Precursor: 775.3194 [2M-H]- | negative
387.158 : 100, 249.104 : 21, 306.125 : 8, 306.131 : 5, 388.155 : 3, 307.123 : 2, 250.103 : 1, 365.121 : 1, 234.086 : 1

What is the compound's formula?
C21H20N6O2
Structure, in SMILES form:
COc1ccc(-c2nn(-c3ccccc3)cc2C(=O)N(C)Cc2nnc[nH]2)cc1
Instrument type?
Bruker timsTOF Pro 2
Which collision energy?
20/40/60 eV combined
CCS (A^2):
277.0
